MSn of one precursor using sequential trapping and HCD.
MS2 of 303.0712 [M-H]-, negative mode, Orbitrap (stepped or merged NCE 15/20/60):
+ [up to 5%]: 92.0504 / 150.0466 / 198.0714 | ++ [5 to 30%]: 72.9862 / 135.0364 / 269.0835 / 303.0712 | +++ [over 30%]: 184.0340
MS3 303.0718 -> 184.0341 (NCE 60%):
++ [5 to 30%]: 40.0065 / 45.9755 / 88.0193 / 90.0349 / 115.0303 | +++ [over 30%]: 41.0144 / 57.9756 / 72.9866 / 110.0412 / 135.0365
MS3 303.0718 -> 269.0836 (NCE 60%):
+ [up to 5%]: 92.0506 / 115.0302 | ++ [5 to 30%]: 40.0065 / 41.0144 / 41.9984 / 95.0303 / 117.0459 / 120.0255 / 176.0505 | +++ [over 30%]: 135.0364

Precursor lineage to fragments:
C14H12FN4OS- -(C7H5NO)-> C7H7FN3S-
C14H12FN4OS- -(H2S)-> C14H10FN4O-
{"formula": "C14H13FN4OS", "smiles": "O=C(NNC(=S)Nc1ccc(F)cc1)Nc1ccccc1", "name": "2-{[(4-fluorophenyl)amino]carbonothioyl}-N-phenylhydrazinecarboxamide"}
